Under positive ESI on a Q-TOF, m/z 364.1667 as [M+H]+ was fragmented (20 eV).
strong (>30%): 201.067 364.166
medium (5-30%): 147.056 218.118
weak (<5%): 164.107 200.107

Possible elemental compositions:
C21H21N3O3 (+3.1 ppm), C10H23F2N5O7 (+7.9 ppm), C21H24ClF2N (+8.0 ppm); 67 CHNOPSFCl formulas within 10 ppm
Which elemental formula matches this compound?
C21H21N3O3
Assigned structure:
CC1(C)Cc2cccc(NC(=O)CCn3cnc4ccccc4c3=O)c2O1
Assigned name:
N-(2,2-dimethyl-2,3-dihydro-1-benzofuran-7-yl)-3-(4-oxo-3,4-dihydroquinazolin-3-yl)propanamide
